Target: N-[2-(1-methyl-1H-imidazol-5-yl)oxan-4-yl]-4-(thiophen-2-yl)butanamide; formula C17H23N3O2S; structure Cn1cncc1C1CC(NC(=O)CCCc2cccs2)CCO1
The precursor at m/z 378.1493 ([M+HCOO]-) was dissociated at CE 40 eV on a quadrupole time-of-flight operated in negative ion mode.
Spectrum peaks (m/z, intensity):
81.0455 (31), 110.0603 (45), 123.0566 (33), 125.0357 (59), 151.0863 (29), 162.0111 (284), 164.0040 (36), 164.0114 (200), 174.1037 (60), 177.0782 (31), 192.1146 (716), 194.0630 (29), 222.1252 (999), 302.1275 (38), 332.1437 (247), 332.1575 (50), 333.1519 (27), 342.0878 (35)
CCS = 193.1
